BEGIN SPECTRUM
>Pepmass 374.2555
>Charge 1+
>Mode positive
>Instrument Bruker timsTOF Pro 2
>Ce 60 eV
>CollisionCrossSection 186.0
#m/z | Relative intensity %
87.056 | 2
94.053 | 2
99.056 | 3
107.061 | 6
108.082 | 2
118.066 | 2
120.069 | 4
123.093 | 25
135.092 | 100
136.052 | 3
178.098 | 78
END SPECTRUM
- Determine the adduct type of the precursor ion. [M+H]+
- What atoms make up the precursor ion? C20H32N5O2+
- What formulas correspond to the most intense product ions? 178.098 C9H12N3O+; 135.092 C8H11N2+; 123.093 C7H11N2+
- Chemical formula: C20H31N5O2
- Can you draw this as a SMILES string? CC(=O)N1CCN(C(=O)NCc2cnc3n2CCCC3)CC12CCCCC2
